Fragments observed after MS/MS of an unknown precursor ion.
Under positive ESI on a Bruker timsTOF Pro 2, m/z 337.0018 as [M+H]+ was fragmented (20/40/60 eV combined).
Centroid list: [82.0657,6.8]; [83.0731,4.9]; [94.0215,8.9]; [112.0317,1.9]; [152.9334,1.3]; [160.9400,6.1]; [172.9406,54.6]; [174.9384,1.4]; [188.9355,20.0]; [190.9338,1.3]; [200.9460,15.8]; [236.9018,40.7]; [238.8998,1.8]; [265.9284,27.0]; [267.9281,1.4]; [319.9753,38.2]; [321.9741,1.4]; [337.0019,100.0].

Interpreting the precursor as [M+H]+ gives M = 337.0018 - 1.0073, i.e. 335.9945 Da.
The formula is C11H14BrFN2O2S (+0.5 ppm, RDBE 5).
My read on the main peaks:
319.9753 C11H12BrFNO2S+, loss of ammonia (H3N)
265.9284 C7H6BrFNO2S+, loss of C4H9N
236.9018 C6H3BrFO2S+, loss of C5H12N2
172.9406 C6H3BrF+, loss of C5H12N2O2S
94.0215 C6H3F+, loss of C5H12BrN2O2S
83.0731 C5H9N+, loss of C6H6BrFNO2S
82.0657 C5H8N+, loss of C6H7BrFNO2S
Fragments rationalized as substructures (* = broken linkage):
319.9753 *CC1CCN(S(=O)(=O)c2ccc(F)cc2Br)C1
236.9018 *S(=O)(=O)c1ccc(F)cc1Br
172.9406 *c1ccc(F)cc1Br
94.0215 *c1ccc(F)cc1*
The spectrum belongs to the C11H14BrFN2O2S compound C1CC(CN)CN1S(=O)(=O)c1ccc(F)cc1Br.
